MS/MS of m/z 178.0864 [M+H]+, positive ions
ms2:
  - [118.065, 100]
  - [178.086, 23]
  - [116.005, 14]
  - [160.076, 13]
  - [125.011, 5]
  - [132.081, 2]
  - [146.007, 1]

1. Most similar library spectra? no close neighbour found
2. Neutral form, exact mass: 177.0790
3. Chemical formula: C10H11NO2
4. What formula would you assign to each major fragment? 160.076 C10H10NO+, 118.065 C8H8N+
5. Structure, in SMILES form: O=C(O)CC1CNc2ccccc21
6. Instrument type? Orbitrap ID-X
7. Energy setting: 20% (normalized)
